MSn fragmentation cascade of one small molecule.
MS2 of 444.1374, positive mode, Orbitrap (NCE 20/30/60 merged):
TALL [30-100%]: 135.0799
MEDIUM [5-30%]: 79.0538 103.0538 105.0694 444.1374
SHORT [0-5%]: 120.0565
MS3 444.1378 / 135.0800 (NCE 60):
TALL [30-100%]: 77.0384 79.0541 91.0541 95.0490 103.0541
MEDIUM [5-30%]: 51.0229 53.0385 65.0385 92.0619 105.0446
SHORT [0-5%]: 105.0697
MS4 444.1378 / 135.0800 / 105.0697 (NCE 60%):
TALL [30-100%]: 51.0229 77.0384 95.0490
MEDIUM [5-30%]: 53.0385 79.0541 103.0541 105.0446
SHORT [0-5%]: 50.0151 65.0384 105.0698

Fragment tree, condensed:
C25H22N3O3S+, minus C16H11N3O2S gives C9H11O+, minus CH2O gives C8H9+
adduct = [M+H]+
formula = C25H21N3O3S
smiles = COc1ccc(CCn2c(-c3cccs3)nc3c(c(=O)c4ccccc4n3C)c2=O)cc1
